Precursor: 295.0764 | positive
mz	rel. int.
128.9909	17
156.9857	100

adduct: [M+H]+
neutral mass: 294.0684
candidate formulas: C5H14Cl2F2N8 (+1.6 ppm), C7H16F2N2O6S (-2.0 ppm), C13H12ClFN4O (+2.6 ppm), C13H14F4OS (-3.5 ppm), C8H18ClF2N2O3P (-6.9 ppm); 54 CHNOPSFCl formulas within 10 ppm
formula: C13H12ClFN4O
fragments: 156.9857 C7H3ClFO+, 128.9909 C6H3ClF+
rdbe: 9
smiles: O=C(c1cc(Cl)ccc1F)N1CCC(c2nnc[nH]2)C1
name: 3-[1-(5-chloro-2-fluorobenzoyl)pyrrolidin-3-yl]-4H-1,2,4-triazole
instrument: Bruker timsTOF Pro 2
collision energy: 40 eV
ccs: 164.7
